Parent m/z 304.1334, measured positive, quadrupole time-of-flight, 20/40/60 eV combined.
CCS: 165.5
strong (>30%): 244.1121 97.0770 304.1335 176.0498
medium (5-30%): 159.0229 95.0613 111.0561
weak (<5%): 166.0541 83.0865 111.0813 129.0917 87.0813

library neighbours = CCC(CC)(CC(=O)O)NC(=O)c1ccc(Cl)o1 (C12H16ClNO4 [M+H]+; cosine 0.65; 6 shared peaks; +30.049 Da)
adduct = [M+H]+
candidate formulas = C9H22FN3O5S (-1.0 ppm), C12H18F5NO2 (+1.2 ppm), C12H21N3O4S (+2.8 ppm), C13H14FN7O (+5.7 ppm), C9H19F2N3O6 (+6.4 ppm); 37 CHNOPSFCl formulas within 10 ppm
formula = C12H21N3O4S
precursor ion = C12H22N3O4S+
groups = carboxylic acid, sulfonamide, pyrazole
smiles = Cc1cnn(C)c1S(=O)(=O)NC(CC(=O)O)C(C)(C)C
